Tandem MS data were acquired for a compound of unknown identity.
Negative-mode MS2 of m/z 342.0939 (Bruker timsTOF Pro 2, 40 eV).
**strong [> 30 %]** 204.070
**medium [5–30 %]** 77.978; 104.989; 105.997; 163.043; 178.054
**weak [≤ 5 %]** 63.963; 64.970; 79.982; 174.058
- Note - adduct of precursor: [M-H]-
- What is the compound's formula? C16H22ClNO3S
- Which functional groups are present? sulfonamide, benzene ring, aryl chloride
- Suggested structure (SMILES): O=S(=O)(CC1CCOCC1)NC1CC(c2ccc(Cl)cc2)C1
